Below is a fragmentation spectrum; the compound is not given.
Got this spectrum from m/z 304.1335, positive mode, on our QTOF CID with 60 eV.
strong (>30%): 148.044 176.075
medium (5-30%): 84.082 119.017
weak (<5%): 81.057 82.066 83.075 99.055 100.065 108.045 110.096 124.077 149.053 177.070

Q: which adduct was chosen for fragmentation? [M+H]+. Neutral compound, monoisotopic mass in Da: 303.1253. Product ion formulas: 176.075 C7H14NO2S+; 148.044 C5H10NO2S+; 119.017 C4H7O2S+; 99.055 C4H7N2O+; 84.082 C5H10N+; 82.066 C5H8N+. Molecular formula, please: C12H21N3O4S. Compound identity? 3-{ethyl[2-oxo-2-(3-oxopiperazin-1-yl)ethyl]amino}-1lambda6-thiolane-1,1-dione. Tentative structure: C(C)N(CC(=O)N1CCNC(=O)C1)C1CCS(=O)(=O)C1.
